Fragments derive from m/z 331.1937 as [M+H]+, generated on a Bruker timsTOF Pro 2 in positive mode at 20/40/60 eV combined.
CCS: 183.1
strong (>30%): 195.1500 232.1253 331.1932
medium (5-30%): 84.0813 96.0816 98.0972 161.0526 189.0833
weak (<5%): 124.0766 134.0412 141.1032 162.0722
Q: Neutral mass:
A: 330.1856
Q: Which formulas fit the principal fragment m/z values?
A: 232.1253 C13H15FN3+, 195.1500 C11H19N2O+, 189.0833 C11H10FN2+, 96.0816 C6H10N+, 84.0813 C5H10N+
Q: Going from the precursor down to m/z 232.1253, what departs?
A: C5H9NO
Q: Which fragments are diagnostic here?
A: 84.0813 = tetrahydropyridinium (piperidine type)
Q: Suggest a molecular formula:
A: C18H23FN4O
Q: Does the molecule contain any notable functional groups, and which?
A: amide, tertiary amine, aniline nitrogen, nitrile, benzene ring, piperidine, pyrrolidine
Q: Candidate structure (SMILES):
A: N#Cc1cc(F)ccc1NC1CCN(CC(=O)N2CCCC2)CC1
